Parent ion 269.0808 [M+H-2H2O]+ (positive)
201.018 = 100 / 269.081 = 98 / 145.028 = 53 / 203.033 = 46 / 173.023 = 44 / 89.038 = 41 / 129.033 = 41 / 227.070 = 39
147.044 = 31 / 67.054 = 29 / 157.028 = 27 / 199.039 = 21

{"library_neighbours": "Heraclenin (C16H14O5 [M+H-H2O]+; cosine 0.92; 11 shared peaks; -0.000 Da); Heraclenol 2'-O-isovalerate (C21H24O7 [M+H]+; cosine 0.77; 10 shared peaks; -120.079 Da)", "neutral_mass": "304.0947", "candidate_formulas": "C16H16O6 (-0.1 ppm), C11H19F3O4S (-3.2 ppm), C15H11F3N4 (+3.5 ppm), C13H8N10 (+4.3 ppm); 31 CHNOPSFCl formulas within 5 ppm", "formula": "C16H16O6", "np_class": "Shikimates and Phenylpropanoids; Coumarins", "groups": "alcohol; benzene ring; furan", "smiles": "CC(C)(O)C(O)COc1c2occc2cc2ccc(=O)oc12", "name": "Heraclenol", "instrument": "Orbitrap ID-X", "collision_energy": "stepped or merged NCE 20/30/60"}
